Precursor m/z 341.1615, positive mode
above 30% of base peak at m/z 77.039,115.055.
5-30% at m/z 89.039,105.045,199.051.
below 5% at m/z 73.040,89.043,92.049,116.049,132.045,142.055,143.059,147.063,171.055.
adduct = [M+H]+
candidate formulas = C15H21FN4O4 (-1.4 ppm), C18H20N4O3 (+2.0 ppm), C18H28O2S2 (+3.4 ppm), C10H25ClN8OS (-5.4 ppm); 50 CHNOPSFCl formulas within 10 ppm
formula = C18H20N4O3
smiles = NC(=O)CN(C(=O)c1ccc(=O)n(-c2ccccc2)n1)C1CCCC1
instrument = Bruker timsTOF Pro 2
collision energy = 60 eV
ccs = 261.0
